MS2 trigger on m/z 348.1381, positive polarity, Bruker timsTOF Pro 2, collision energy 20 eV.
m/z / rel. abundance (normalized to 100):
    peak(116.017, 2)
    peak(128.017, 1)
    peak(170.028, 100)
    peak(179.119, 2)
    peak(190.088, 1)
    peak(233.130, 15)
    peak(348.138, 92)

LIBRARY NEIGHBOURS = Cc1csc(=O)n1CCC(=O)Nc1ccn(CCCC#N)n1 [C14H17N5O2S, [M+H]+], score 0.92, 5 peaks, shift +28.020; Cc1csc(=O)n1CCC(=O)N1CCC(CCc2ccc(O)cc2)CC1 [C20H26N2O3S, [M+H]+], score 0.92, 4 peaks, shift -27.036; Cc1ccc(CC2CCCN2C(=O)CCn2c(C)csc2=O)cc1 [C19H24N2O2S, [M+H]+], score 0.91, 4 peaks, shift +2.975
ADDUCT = [M+H]+
NEUTRAL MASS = 347.1304
FORMULA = C17H21N3O3S
GROUPS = amide, phenol, aniline nitrogen, benzene ring, piperazine, thiazole
SMILES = Cc1csc(=O)n1CCC(=O)N1CCN(c2ccccc2O)CC1
